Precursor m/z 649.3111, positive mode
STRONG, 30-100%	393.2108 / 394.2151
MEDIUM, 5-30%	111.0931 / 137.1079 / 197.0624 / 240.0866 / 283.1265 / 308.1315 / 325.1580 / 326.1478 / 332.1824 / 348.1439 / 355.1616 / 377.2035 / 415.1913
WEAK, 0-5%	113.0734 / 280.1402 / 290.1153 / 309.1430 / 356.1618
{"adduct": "[2M+H]+", "neutral_mass": "324.1508", "formula": "C16H24N2O3S", "fragments": "325.1580 C16H25N2O3S+; 308.1315 C16H22NO3S+; 197.0624 C10H13O2S+; 111.0931 C6H11N2+", "smiles": "CC1CN(S(=O)(=O)c2ccc(C(C)(C)C)cc2)CC1C(N)=O", "instrument": "Bruker timsTOF Pro 2", "collision_energy": "stepped 20/40/60 eV", "ccs": "259.6"}
